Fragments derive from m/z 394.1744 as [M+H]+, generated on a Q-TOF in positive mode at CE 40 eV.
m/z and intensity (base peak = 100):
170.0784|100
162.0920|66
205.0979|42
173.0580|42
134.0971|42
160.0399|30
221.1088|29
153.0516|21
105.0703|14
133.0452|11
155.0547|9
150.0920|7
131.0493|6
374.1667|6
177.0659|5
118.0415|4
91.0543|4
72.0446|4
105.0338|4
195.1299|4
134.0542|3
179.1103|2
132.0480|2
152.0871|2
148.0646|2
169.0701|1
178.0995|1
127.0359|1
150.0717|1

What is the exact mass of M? 393.1664
Formula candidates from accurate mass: C20H22F3N3O2 (+1.8 ppm), C13H30F2N3O4PS (+2.2 ppm), C12H30Cl2FN7S (+6.8 ppm); 100 CHNOPSFCl formulas within 10 ppm
So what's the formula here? C20H22F3N3O2
Can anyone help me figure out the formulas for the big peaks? 374.1667 C20H22F2N3O2+, 205.0979 C11H13N2O2+, 173.0580 C9H8F3+, 160.0399 C9H6NO2+, 153.0516 C9H7F2+, 133.0452 C9H6F+, 131.0493 C9H7O+, 105.0703 C8H9+
Determine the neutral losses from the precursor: FH (hydrogen fluoride) to 374.1667
Output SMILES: O=C(c1ccc(CNC(=O)NC(C)c2ccc(C(F)(F)F)cc2)cc1)N(C)C
